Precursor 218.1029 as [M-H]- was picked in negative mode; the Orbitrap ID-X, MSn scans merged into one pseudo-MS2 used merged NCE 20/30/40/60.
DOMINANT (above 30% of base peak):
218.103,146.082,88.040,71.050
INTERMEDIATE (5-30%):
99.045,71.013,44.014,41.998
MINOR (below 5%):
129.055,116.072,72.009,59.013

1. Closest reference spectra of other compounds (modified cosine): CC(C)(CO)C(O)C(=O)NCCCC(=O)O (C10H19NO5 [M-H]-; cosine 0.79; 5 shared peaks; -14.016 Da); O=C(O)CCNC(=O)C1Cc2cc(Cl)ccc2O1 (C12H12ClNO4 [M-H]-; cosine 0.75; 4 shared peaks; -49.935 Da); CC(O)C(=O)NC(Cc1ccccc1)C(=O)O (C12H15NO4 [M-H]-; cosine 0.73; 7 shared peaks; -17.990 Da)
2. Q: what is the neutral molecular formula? C9H17NO5
3. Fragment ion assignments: 146.082 C6H12NO3-, 116.072 C5H10NO2-, 99.045 C5H7O2-, 88.040 C3H6NO2-, 71.050 C4H7O-, 71.013 C3H3O2-, 44.014 CH2NO-, 41.998 CNO-
4. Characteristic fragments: 41.998 = cyanate
5. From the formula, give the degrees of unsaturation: 2
6. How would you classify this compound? Organic oxygen compounds > Organooxygen compounds > Alcohols and polyols
7. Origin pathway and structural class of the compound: Amino acids and Peptides / Small peptides / Dipeptides
8. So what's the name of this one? pantothenic acid
9. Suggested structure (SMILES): CC(C)(CO)C(O)C(=O)NCCC(=O)O
